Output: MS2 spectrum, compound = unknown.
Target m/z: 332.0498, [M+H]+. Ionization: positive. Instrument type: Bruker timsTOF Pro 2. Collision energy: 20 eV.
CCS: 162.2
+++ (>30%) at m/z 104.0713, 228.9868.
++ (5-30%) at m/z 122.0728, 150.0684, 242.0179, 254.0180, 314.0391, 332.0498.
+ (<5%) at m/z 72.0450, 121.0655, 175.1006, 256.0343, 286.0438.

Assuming [M+H]+, subtracting the adduct gives 332.0498 - 1.0073 = 331.0425 Da for the neutral.
Elemental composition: C13H18BrNO4, +1.8 ppm, RDBE 5.
MS2 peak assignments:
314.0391 C13H17BrNO3+, loss of water (H2O)
228.9868 C9H10BrO2+, loss of C4H9NO2
150.0684 C9H10O2+, loss of C4H9BrNO2
122.0728 C8H10O+, loss of C5H9BrNO3
104.0713 C4H10NO2+, loss of C9H9BrO2
Structural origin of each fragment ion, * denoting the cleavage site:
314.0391 *CC(c1cc(OC)ccc1Br)N(C)C(=O)COC
228.9868 *C(CO)c1cc(OC)ccc1Br
150.0684 *c1ccc(OC)cc1C(*)CO
104.0713 *N(C)C(=O)COC
Note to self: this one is COCC(=O)N(C)C(CO)c1cc(OC)ccc1Br, C13H18BrNO4.
